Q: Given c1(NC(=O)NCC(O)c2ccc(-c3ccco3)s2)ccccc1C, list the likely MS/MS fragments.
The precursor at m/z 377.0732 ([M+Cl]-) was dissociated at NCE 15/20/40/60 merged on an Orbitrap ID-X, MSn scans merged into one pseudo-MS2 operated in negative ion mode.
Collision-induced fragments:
[
41.9984 | 0.08
61.9880 | 0.48
84.0090 | 0.52
149.0065 | 0.22
206.0278 | 0.24
234.0225 | 0.45
341.0972 | 0.24
377.0741 | 1.00
]
